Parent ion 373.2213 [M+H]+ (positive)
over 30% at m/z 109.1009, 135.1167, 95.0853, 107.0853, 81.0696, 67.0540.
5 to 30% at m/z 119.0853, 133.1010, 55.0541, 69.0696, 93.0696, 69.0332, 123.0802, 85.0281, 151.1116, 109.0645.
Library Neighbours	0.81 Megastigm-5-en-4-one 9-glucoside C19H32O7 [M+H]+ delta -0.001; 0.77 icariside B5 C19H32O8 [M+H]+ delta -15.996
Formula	C19H32O7
Instrument	Orbitrap ID-X
Collision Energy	NCE 60%
